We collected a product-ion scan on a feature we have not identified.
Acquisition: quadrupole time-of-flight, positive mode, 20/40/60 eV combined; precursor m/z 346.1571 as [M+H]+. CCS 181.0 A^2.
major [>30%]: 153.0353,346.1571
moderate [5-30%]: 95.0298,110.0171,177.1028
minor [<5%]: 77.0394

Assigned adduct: [M+H]+. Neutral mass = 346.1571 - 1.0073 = 345.1498 Da.
Candidates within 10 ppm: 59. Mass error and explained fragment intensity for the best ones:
C15H21F2N3O4 -0.5 ppm, 100%
C11H20FN9OS +0.8 ppm, 100%
C16H25FNO4P -2.0 ppm, 100%
C18H20FN3O3 +2.8 ppm, 100%
C12H22F3N3O5 -3.9 ppm, 100%
Equally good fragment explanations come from C18H20FN3O3 and C15H21F2N3O4. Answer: C18H20FN3O3, with +2.8 ppm error and RDBE 10.
Key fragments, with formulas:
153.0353 C8H6FO2+, loss of C10H15N3O
95.0298 C6H4F+, loss of C12H17N3O3
Portions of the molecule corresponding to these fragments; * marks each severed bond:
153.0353 *C(=O)c1ccc(OC)cc1F
95.0298 *c1ccc(*)c(F)c1
We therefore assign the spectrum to COc1ccc(C(=O)NCc2cccc(N3CCOCC3)n2)c(F)c1, a compound of formula C18H20FN3O3.
